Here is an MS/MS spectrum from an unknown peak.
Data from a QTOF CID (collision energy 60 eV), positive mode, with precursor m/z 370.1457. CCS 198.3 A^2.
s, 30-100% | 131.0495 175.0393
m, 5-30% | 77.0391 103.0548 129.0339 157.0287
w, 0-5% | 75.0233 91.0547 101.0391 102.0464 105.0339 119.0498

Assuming [M+H]+, what neutral mass results? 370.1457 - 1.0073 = 369.1384 Da.
83 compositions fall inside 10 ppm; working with C21H20FNO4 (+2.1 ppm; RDBE 12).
Fragment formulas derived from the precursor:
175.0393 C10H7O3+, loss of C11H14FNO
157.0287 C10H5O2+, loss of C11H16FNO2
131.0495 C9H7O+, loss of C12H14FNO3
129.0339 C9H5O+, loss of C12H16FNO3
103.0548 C8H7+, loss of C13H14FNO4
91.0547 C7H7+, loss of C14H14FNO4; benzyl/tropylium
77.0391 C6H5+, loss of C15H16FNO4; phenyl
The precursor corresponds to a C21H20FNO4 species with structure C(c1ccc2oc(C(=O)O)cc2c1)N1CCC(Oc2ccc(F)cc2)CC1.
